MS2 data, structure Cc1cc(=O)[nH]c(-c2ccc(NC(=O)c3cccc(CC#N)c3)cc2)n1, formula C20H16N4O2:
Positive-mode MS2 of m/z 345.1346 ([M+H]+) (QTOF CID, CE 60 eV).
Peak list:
- strong: 116.050; 144.045
- medium: 84.044; 89.039; 90.046; 118.042; 120.044; 235.088
- weak: 90.034; 119.061
